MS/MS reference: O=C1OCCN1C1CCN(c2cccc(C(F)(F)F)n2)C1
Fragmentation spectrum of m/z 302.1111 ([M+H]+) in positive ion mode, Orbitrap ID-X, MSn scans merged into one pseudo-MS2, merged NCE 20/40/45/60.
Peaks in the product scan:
strong (>30%): 175.0479 215.0792 302.1112
medium (5-30%): 144.0255 145.0760 164.0318 173.0518 187.0478 195.0728 213.0633
